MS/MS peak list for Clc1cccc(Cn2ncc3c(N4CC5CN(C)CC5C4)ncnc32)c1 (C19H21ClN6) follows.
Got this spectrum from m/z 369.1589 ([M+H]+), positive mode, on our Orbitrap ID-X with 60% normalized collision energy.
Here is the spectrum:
**ABUNDANT (30-100%)** 125.0151 [C7H6Cl+]; 58.0649 [C3H8N+]; 245.0592 [C12H10ClN4+]
**LESS ABUNDANT (5-30%)** 272.0702 [C13H11ClN5+]; 44.0494 [C2H6N+]; 108.0806 [C7H10N+]; 110.0962 [C7H12N+]; 96.0805 [C6H10N+]
